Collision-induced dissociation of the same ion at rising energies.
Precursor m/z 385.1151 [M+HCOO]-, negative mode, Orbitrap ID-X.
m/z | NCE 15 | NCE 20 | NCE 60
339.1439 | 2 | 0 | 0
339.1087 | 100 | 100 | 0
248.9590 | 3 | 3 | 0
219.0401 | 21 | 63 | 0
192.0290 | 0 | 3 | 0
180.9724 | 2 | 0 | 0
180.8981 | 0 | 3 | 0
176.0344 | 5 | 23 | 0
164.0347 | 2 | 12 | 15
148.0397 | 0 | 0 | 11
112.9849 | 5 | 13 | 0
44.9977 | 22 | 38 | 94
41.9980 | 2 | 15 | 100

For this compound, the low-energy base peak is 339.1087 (C17H15N4O4-) and the high-energy base peak is 41.9980 (CNO-).
1. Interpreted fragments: 339.1087 C17H15N4O4-; 164.0347 C8H6NO3-; 148.0397 C8H6NO2-; 44.9977 CHO2-; 41.9980 CNO-
2. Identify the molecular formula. C17H16N4O4
3. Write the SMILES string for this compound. CCn1cccc1-c1noc(CNC(=O)c2ccc3c(c2)OCO3)n1
